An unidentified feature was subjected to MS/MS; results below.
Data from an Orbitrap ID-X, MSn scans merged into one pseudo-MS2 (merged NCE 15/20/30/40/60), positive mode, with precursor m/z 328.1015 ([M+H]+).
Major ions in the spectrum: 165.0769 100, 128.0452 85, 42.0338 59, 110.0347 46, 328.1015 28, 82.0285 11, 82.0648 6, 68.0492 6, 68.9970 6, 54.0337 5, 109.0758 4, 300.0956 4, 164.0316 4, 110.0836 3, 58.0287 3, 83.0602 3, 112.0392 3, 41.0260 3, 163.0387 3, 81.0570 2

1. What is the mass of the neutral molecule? 327.0943
2. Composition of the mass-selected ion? C13H13F3N5O2+
3. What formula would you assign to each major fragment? 165.0769 C7H9N4O+, 164.0316 C6H5F3NO+, 110.0347 C4H4N3O+, 82.0285 C4H4NO+, 68.0492 C4H6N+, 58.0287 C2H4NO+, 54.0337 C3H4N+, 42.0338 C2H4N+
4. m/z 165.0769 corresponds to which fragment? C7H9N4O+
5. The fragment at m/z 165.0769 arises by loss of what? C6H4F3NO
6. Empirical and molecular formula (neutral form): C13H12F3N5O2
7. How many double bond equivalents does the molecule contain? 9
8. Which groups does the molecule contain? amide, pyridine, trifluoromethyl
9. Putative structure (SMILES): Cn1cc(C(=O)N2CC(Oc3ccnc(C(F)(F)F)c3)C2)nn1
